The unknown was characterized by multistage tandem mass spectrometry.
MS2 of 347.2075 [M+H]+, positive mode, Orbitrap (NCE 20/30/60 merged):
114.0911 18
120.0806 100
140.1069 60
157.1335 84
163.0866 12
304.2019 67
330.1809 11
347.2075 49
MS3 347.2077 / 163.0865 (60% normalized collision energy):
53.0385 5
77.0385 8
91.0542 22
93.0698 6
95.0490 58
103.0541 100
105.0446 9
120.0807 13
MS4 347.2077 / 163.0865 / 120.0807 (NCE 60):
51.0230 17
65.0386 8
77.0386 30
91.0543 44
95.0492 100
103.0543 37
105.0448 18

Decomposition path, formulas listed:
C18H27N4O3+, minus C9H16N2O2 gives C9H11N2O+, minus CHNO gives C8H10N+
FORMULA: C18H26N4O3
SMILES: NC(=O)NC(Cc1ccccc1)C(=O)NCC1CN2CCCC2CO1
